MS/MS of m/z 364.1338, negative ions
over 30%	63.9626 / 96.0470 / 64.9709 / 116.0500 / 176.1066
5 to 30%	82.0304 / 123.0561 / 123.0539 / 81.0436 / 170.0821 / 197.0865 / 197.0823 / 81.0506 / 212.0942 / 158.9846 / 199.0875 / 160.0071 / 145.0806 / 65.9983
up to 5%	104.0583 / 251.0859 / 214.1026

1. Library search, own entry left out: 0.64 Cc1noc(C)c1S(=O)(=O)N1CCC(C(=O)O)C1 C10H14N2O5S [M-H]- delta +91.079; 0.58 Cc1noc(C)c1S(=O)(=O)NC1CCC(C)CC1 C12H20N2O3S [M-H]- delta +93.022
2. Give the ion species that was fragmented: [M-H]-
3. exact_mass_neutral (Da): 365.1409
4. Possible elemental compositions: C17H23N3O4S (+0.4 ppm), C20H20ClN5 (+1.0 ppm), C12H23F4N3O3S (+4.0 ppm), C14H22ClF2N5O2 (-5.3 ppm); 80 CHNOPSFCl formulas within 10 ppm
5. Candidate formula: C17H23N3O4S
6. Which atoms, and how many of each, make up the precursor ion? C17H22N3O4S-
7. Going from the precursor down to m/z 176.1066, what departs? C6H8N2O3S
8. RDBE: 8
9. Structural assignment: Cc1noc(C)c1S(=O)(=O)NCc1ccc(CN2CCOCC2)cc1
10. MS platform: Bruker timsTOF Pro 2
11. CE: 60 eV
12. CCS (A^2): 189.6
